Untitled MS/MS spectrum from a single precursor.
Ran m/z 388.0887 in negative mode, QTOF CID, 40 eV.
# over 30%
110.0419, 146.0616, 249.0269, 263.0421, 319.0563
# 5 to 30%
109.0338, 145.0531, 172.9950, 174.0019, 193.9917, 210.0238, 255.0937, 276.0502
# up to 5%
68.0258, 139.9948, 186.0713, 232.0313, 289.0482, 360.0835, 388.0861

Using [M-H]-, the arithmetic 388.0887 + 1.0073 gives 389.0960 Da for M.
Mass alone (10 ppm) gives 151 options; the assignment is C17H16FN5O3S, error +0.5 ppm, RDBE 12.
Given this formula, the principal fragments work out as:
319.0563 C15H12FN2O3S-, loss of C2H3N3
210.0238 C9H8NO3S-, loss of C8H7FN4
193.9917 C8H4NO3S-, loss of C9H11FN4
146.0616 C9H8NO-, loss of C8H7FN4O2S
110.0419 C6H5FN-, loss of C11H10N4O3S
Give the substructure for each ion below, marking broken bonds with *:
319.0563 *CCNC(=O)c1cccc(S(=O)(=O)Nc2ccc(F)cc2)c1
210.0238 *CCNC(=O)c1cccc(S(*)(=O)=O)c1
193.9917 *CNC(=O)c1cccc(S(*)(=O)=O)c1
146.0616 *CCNC(=O)c1cccc(*)c1
On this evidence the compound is 3-[(4-fluorophenyl)sulfamoyl]-N-[2-(1H-1,2,3-triazol-1-yl)ethyl]benzamide (C17H16FN5O3S), SMILES O=C(NCCn1ccnn1)c1cccc(S(=O)(=O)Nc2ccc(F)cc2)c1.
